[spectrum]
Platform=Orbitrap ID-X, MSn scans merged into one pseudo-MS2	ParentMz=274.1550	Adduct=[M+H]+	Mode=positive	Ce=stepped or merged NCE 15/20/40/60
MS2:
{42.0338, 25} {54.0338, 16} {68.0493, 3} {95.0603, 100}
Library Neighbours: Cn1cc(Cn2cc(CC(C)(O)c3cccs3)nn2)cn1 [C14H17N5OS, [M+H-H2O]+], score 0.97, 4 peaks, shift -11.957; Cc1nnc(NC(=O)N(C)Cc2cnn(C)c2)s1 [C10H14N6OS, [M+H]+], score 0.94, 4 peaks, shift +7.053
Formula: C15H19N3O2
Smiles: N(C)(Cc1cnn(C)c1)C(C(=O)O)c1ccccc1C
